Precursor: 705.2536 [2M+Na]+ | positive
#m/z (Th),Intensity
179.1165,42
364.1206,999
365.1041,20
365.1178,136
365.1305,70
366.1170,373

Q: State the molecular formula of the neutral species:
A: C16H21ClFN3O2
Q: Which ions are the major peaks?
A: 179.1165 C8H16N2NaO+
Q: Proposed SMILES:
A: CNC(=O)CC1CCN(C(=O)NCc2ccc(Cl)cc2F)CC1
Q: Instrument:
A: Bruker timsTOF Pro 2
Q: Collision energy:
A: 40 eV
Q: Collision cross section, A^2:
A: 247.5
